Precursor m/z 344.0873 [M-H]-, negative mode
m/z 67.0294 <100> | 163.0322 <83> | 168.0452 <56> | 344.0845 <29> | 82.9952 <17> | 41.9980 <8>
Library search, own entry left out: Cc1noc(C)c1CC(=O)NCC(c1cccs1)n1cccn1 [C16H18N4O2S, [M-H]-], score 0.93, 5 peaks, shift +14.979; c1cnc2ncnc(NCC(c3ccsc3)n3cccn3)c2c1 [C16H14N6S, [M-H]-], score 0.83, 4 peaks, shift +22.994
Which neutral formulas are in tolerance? C17H16FN3O2S (-0.4 ppm), C12H11N9O4 (+3.4 ppm), C10H19ClF2N5O2P (+3.7 ppm), C16H15N3O6 (-4.4 ppm); 42 CHNOPSFCl formulas within 5 ppm
Provide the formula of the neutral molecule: C17H16FN3O2S
Degrees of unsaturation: 11
Give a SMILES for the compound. COc1ccc(C(=O)NCC(c2cccs2)n2cccn2)cc1F
Instrument: Orbitrap ID-X
Energy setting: 20% (normalized)
